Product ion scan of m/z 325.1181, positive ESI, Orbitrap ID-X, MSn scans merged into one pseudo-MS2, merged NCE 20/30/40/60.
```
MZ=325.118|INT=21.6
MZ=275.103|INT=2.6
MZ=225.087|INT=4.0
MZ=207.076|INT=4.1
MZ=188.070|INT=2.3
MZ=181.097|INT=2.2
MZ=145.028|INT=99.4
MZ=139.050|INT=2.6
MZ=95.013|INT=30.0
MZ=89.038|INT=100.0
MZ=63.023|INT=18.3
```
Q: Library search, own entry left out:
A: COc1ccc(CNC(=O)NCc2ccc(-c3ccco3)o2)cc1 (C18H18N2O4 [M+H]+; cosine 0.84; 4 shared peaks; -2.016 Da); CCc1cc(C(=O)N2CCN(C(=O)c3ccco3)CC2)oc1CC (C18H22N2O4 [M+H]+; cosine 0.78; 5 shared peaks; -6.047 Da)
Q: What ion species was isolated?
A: [M+H]+
Q: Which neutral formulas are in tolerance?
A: C18H16N2O4 (-0.6 ppm), C10H20N4O6S (+1.4 ppm), C19H17FN2S (+3.6 ppm); 33 CHNOPSFCl formulas within 5 ppm
Q: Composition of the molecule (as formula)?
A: C18H16N2O4
Q: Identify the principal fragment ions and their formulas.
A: 145.028 C9H5O2+, 95.013 C5H3O2+, 89.038 C7H5+
Q: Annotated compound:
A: 1-(1-benzofuran-2-ylcarbonyl)-4-(2-furoyl)piperazine
Q: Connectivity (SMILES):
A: O=C(c1ccco1)N1CCN(C(=O)c2cc3ccccc3o2)CC1
